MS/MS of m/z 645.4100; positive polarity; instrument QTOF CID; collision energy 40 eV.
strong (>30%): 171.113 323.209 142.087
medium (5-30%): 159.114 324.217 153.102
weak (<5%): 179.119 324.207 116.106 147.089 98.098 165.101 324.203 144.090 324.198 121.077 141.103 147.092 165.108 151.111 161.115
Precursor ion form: [2M+H]+. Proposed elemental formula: C16H26N4O3. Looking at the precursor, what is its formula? C32H53N8O6+. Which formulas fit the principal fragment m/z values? 323.209 C16H27N4O3+, 171.113 C8H15N2O2+, 142.087 C7H12NO2+. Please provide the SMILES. CC(O)C1CCCN1C(=O)NCC1CCCOC1c1cn[nH]c1.
